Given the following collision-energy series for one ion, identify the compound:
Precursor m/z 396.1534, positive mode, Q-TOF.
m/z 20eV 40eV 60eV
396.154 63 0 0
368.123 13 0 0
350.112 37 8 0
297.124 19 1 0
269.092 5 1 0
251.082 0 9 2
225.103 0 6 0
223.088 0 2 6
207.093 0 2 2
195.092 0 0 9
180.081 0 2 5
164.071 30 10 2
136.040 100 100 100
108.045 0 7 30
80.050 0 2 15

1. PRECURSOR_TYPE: [M+H]+
2. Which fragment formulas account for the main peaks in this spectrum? 368.123 C17H17F3N3O3+, 350.112 C17H15F3N3O2+, 297.124 C17H17N2O3+
3. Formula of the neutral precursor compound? C19H20F3N3O3
4. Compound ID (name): 2-ethoxy-6-methyl-N-{2-methyl-5-[(2,2,2-trifluoroethyl)carbamoyl]phenyl}pyridine-3-carboxamide
5. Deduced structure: CCOc1nc(C)ccc1C(=O)Nc1cc(C(=O)NCC(F)(F)F)ccc1C
